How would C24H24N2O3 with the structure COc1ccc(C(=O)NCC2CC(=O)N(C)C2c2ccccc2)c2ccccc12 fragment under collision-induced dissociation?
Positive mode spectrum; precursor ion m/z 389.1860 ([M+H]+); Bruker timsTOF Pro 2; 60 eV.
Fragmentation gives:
dominant: [127.055 [C10H7+], 142.042 [C10H6O+], 157.065 [C11H9O+], 185.060 [C12H9O2+]]
intermediate: [114.047 [C9H6+], 129.069 [C10H9+]]
minor: [170.037 [C11H6O2+]]
Collision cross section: 197.6
